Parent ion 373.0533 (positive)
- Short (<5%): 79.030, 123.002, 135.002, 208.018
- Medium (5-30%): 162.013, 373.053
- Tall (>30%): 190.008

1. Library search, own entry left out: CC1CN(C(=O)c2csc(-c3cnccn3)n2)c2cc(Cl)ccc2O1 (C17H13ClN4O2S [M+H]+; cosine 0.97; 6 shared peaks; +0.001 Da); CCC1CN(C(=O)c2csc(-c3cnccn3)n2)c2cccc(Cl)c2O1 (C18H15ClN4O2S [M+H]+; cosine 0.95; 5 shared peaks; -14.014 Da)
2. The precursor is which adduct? [M+H]+
3. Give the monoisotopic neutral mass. 372.0448
4. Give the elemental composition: C17H13ClN4O2S
5. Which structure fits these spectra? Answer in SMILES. CC1CN(C(=O)c2csc(-c3cnccn3)n2)c2cccc(Cl)c2O1
6. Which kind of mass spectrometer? Bruker timsTOF Pro 2
7. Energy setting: 20/40/60 eV combined
8. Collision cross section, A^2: 185.7
